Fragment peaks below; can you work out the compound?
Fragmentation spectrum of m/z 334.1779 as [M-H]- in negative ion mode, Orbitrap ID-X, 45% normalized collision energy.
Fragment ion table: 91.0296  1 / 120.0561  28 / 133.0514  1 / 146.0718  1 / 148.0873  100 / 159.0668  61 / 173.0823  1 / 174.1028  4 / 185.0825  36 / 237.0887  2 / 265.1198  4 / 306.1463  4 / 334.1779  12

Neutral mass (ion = [M-H]-): 334.1779 + 1.0073 = 335.1852 Da.
My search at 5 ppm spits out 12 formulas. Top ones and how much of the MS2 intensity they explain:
C10H25N9O2S 0.0 ppm, 57%
C18H21N7 -2.0 ppm, 100%
C17H25N3O4 +2.0 ppm, 55%
Best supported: C18H21N7, mass error -2.0 ppm, RDBE 12.
Fragment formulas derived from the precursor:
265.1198 C14H13N6-, loss of C4H7N
185.0825 C10H9N4-, loss of C8H11N3
159.0668 C8H7N4-, loss of C10H13N3
148.0873 C8H10N3-, loss of C10H10N4
120.0561 C6H6N3-, loss of C12H14N4
These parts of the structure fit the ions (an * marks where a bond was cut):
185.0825 *CCN(CC*)c1ncnc2cc[nH]c12
148.0873 *N(*)c1cc(C2CCC2)ncn1
120.0561 *c1ncnc2cc[nH]c12
Structure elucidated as c1nc(C2CCC2)cc(N2CCN(c3ncnc4cc[nH]c34)CC2)n1; its formula is C18H21N7.
Isomers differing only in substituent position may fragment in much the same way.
